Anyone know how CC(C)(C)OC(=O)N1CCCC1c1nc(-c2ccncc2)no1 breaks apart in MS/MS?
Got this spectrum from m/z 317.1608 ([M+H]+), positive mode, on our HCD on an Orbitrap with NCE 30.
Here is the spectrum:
261.098(100) <C12H13N4O3+>, 217.108(24) <C11H13N4O+>, 148.050(12) <C7H6N3O+>, 317.161(6) <C16H21N4O3+>, 105.045(4) <C6H5N2+>, 70.065(3) <C4H8N+>, 113.071(2)
